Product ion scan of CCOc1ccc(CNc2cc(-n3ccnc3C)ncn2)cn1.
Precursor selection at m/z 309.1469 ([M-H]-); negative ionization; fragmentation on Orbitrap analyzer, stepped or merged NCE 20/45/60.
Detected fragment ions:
65.014 (rel. 5) C3HN2-
76.019 (rel. 2) C5H2N-
81.045 (rel. 12) C4H5N2-
92.025 (rel. 2) C4H2N3-
94.029 (rel. 7) C5H4NO-
121.040 (rel. 5) C6H5N2O-
158.047 (rel. 8) C7H4N5-
159.067 (rel. 7) C8H7N4-
172.062 (rel. 5) C8H6N5-
174.078 (rel. 14) C8H8N5-
251.104 (rel. 2) C13H11N6-
279.099 (rel. 26) C14H11N6O-
281.115 (rel. 11) C14H13N6O-
309.147 (rel. 100) C16H17N6O-
